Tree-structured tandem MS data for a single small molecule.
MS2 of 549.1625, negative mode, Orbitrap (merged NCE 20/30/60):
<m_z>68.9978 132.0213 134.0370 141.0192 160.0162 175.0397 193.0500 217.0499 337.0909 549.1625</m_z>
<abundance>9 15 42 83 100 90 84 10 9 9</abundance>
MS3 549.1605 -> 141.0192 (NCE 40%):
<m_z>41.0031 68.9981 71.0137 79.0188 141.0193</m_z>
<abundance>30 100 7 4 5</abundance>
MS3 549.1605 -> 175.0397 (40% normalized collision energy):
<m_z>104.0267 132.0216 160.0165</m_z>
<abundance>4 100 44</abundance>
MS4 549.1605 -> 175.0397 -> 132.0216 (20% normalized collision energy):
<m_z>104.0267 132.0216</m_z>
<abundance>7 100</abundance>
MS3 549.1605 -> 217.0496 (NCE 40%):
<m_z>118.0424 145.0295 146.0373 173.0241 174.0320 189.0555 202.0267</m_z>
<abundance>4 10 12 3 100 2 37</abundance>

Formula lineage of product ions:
C26H29O13- -(C20H24O9)-> C6H5O4-
C26H29O13- -(C16H22O10)-> C10H7O3- -(C2H3O)-> C8H4O2-
C26H29O13- -(C14H20O9)-> C12H9O4-
Q: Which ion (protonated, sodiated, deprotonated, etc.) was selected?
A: [M-H]-
Q: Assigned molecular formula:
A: C26H30O13
Q: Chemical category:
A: Cinnamic acids and derivatives / Hydroxycinnamic acids and derivatives
Q: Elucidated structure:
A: C=CC1C(OC2OC(CO)C(O)C(OC(=O)C=Cc3ccc(O)c(OC)c3)C2O)OC=C2C(=O)OCCC21O
